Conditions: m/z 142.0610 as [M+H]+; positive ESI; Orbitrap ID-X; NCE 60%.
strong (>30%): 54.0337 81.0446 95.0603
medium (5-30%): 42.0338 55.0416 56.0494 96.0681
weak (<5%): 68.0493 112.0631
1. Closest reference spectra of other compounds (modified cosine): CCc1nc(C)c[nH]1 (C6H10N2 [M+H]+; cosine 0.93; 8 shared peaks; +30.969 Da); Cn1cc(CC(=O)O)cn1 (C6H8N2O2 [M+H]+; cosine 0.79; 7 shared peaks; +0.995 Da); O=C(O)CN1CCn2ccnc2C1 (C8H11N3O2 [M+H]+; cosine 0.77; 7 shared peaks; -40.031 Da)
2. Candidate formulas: C5H7N3O2 (-0.7 ppm)
3. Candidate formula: C5H7N3O2
4. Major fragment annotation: 96.0681 C5H8N2+; 95.0603 C5H7N2+; 81.0446 C4H5N2+
5. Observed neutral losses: NO2 (a nitro radical) to 96.0681
6. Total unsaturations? 4
7. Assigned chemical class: Imidazoles
8. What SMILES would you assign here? [N+](=O)([O-])c1cnc(C)n1C
9. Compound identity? dimetridazole
